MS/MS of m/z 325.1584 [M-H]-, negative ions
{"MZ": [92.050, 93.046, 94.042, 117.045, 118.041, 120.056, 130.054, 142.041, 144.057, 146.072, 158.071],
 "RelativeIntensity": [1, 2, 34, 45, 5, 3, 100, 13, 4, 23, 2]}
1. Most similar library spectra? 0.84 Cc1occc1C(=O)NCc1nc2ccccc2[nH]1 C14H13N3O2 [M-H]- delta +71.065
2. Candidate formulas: C17H19FN6 (+0.5 ppm), C14H28F2N2S2 (-1.6 ppm), C11H24ClFN6O2 (+7.2 ppm), C9H20F2N8O3 (+9.3 ppm), C14H23FN6S (-9.9 ppm); 39 CHNOPSFCl formulas within 10 ppm
3. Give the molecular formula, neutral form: C17H19FN6
4. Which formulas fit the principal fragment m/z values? 146.072 C8H8N3-, 117.045 C7H5N2-, 94.042 C4H4N3-
5. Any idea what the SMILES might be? FC1CC(CNCc2cccc3cn[nH]c23)N(c2cccnn2)C1
6. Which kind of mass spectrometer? Bruker timsTOF Pro 2
7. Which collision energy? 60 eV
8. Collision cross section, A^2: 173.8
